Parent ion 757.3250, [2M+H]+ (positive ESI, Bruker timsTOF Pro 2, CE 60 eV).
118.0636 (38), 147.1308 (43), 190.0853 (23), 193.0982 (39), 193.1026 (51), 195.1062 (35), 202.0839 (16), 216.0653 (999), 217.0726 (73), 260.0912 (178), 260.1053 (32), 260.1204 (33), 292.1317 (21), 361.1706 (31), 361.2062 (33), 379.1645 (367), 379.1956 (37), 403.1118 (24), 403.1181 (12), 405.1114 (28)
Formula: C22H22N2O4
Precursor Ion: C44H45N4O8+
Fragments: 379.1645 C22H23N2O4+; 260.0912 C14H14NO4+; 216.0653 C12H10NO3+
Smiles: C1CC(=O)N(Cc2ccc(C(=O)N3CCOC(c4ccccc4)C3)cc2)C1=O
